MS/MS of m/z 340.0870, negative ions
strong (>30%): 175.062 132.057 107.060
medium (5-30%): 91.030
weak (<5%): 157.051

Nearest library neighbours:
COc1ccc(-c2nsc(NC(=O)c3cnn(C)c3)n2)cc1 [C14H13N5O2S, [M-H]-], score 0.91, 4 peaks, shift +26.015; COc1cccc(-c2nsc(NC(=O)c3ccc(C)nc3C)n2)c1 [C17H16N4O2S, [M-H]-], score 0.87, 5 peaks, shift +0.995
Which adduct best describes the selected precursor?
[M-H]-
Write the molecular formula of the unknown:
C16H15N5O2S
Product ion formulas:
132.057 C7H6N3-; 107.060 C6H7N2-; 91.030 C5H3N2-
Write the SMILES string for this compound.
COc1ccc(-c2nsc(NC(=O)c3cnc(C)nc3C)n2)cc1
Which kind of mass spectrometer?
Bruker timsTOF Pro 2
CE:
60 eV
Collision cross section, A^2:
195.7
